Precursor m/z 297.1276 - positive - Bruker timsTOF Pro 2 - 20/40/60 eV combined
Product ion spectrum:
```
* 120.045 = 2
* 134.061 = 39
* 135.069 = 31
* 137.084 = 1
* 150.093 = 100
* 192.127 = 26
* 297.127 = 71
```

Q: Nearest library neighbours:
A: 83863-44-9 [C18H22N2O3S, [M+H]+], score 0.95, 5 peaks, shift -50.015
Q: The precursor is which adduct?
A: [M+H]+
Q: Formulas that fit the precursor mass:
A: C11H21FN2O4S (-1.0 ppm), C14H20N2O3S (+2.9 ppm), C6H16F4N6O3 (-5.7 ppm), C9H21ClN6OS (+5.8 ppm), C9H18F2N6OS (-9.3 ppm); 32 CHNOPSFCl formulas within 10 ppm
Q: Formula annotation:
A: C14H20N2O3S
Q: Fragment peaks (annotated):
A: 192.127 C11H16N2O+, 150.093 C9H12NO+, 135.069 C8H9NO+, 134.061 C8H8NO+
Q: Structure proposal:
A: COc1ccccc1N1CCN(S(=O)(=O)C2CC2)CC1
